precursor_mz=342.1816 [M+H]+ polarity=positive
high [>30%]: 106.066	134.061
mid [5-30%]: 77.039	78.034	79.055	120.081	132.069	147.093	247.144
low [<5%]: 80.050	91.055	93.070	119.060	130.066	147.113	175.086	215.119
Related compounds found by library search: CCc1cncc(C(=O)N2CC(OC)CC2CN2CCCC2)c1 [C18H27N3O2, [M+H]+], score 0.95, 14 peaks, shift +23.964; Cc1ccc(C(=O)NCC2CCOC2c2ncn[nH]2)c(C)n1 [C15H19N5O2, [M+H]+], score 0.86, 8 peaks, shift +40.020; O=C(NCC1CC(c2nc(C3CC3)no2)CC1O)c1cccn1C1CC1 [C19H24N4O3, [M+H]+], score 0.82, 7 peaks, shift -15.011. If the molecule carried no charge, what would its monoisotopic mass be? 341.1739. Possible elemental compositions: C19H23N3O3 (+1.1 ppm), C16H30ClF2NS (-3.6 ppm), C18H28ClNO3 (-4.2 ppm), C10H28N7O2PS (-5.7 ppm); 42 CHNOPSFCl formulas within 10 ppm. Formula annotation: C19H23N3O3. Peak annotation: 147.093 C9H11N2+, 134.061 C8H8NO+, 132.069 C8H8N2+, 120.081 C8H10N+, 106.066 C7H8N+, 79.055 C6H7+, 78.034 C5H4N+, 77.039 C6H5+. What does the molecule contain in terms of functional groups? amide, methoxy, pyridine, pyrrolidine. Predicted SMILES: CCc1cncc(C(=O)N2CC(OC)CC2COc2cccnc2)c1. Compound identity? 3-ethyl-5-[(2S,4R)-4-methoxy-2-[(pyridin-3-yloxy)methyl]pyrrolidine-1-carbonyl]pyridine. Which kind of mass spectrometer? Bruker timsTOF Pro 2. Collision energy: 60 eV. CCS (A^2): 188.1.
